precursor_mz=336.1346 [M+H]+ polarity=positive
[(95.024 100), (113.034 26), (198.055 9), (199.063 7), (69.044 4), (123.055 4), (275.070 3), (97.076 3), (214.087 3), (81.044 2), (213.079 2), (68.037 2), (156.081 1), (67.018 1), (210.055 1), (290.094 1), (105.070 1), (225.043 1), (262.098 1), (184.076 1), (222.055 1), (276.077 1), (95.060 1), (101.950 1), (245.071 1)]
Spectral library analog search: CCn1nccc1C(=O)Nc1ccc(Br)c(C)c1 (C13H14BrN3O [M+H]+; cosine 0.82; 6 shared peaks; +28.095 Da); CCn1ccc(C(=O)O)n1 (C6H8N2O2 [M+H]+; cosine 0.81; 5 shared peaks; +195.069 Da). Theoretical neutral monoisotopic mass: 335.1270. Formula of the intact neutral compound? C19H17N3O3. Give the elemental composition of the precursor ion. C19H18N3O3+. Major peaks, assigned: 199.063 C12H9NO2+, 198.055 C12H8NO2+, 123.055 C6H7N2O+, 97.076 C5H9N2+, 95.024 C4H3N2O+, 69.044 C3H5N2+. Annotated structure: CCn1nccc1C(=O)Nc1cc2oc3ccccc3c2cc1OC. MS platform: Orbitrap ID-X. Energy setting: 60% (normalized).
